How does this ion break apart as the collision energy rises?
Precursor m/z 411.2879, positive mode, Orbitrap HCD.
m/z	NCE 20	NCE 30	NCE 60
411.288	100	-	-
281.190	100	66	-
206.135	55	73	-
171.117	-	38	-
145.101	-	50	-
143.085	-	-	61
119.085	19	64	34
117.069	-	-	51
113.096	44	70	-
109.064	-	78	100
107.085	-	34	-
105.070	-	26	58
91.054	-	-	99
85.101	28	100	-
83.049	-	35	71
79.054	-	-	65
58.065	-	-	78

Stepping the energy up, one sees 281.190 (C20H25O+) lose its lead to 109.064 (C7H9O+).
Q: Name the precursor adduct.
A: [M+H]+
Q: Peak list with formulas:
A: 281.190 C20H25O+; 171.117 C13H15+; 145.101 C11H13+; 143.085 C11H11+; 119.085 C9H11+; 117.069 C9H9+; 113.096 C7H13O+; 109.064 C7H9O+
Q: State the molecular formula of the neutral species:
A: C27H38O3
Q: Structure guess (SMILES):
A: O=C1C=C2CCC3C(CCC4(C)C3CCC4(C#C)OC(=O)CCCCCC)C2CC1
Q: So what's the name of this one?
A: norethisteroneenanthate
